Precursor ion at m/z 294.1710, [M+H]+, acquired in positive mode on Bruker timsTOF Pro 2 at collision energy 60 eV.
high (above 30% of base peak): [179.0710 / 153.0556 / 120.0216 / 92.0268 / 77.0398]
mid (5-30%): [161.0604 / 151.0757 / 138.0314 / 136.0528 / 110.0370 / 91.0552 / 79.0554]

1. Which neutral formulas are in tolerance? C9H23N7O2S (+1.1 ppm), C16H23NO4 (+3.5 ppm), C14H25F2NOS (+4.2 ppm); 15 CHNOPSFCl formulas within 10 ppm
2. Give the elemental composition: C16H23NO4
3. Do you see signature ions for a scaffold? 91.0552 = benzyl/tropylium; 77.0398 = phenyl
4. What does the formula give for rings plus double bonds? 6
5. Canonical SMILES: COc1cc(CNC2CCCCC2O)cc2c1OCCO2
